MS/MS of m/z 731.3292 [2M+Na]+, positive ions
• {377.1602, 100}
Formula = C19H22N4O3
Precursor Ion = C38H44N8NaO6+
Instrument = Bruker timsTOF Pro 2
Collision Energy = 20/40/60 eV combined
Ccs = 261.8
